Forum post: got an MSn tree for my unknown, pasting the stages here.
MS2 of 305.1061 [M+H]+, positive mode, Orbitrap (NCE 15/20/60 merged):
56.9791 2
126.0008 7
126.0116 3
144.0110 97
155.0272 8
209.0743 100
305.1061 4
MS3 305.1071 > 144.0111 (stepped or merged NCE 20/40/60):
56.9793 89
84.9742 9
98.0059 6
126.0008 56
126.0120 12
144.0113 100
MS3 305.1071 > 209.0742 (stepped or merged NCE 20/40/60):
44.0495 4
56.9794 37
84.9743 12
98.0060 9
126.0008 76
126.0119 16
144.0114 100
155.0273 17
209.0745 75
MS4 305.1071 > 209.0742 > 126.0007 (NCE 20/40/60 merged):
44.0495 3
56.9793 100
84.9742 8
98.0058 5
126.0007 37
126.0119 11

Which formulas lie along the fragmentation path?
C14H17N4O2S+ -(C4H4N2O)-> C10H13N2OS+ -(C5H9N)-> C5H4NOS+
Question: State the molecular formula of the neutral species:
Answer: C14H16N4O2S
Question: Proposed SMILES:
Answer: Cc1nc(C(=O)N2CCCC(Oc3cnccn3)C2)cs1
